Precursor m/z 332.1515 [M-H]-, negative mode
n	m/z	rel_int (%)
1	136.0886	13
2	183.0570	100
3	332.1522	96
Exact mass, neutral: 333.1590. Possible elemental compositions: C19H19N5O (-0.6 ppm), C13H24ClN5O3 (+6.0 ppm), C13H21F2N5O3 (-7.4 ppm); 34 CHNOPSFCl formulas within 10 ppm. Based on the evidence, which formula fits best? C19H19N5O. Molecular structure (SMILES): Cc1nc(C)c(C)c(N2CC(C#N)C3(C2)C(=O)Nc2ccccc23)n1. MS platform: Bruker timsTOF Pro 2. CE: 20 eV. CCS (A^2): 275.5.
